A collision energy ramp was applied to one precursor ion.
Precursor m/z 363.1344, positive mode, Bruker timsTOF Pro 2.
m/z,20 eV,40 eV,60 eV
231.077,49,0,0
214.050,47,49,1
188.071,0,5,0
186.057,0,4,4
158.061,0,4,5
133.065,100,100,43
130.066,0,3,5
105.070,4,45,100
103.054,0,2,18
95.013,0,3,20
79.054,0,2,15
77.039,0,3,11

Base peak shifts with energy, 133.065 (C9H9O+) first, then 105.070 (C8H9+) at the top of the ramp.
1. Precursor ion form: [M+H]+
2. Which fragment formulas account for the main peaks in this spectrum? 231.077 C12H11N2O3+; 214.050 C12H8NO3+; 133.065 C9H9O+; 105.070 C8H9+; 103.054 C8H7+; 95.013 C5H3O2+; 79.054 C6H7+; 77.039 C6H5+
3. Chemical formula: C21H18N2O4
4. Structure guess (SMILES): O=C(NC1CCOc2ccccc21)c1cccc(NC(=O)c2ccco2)c1
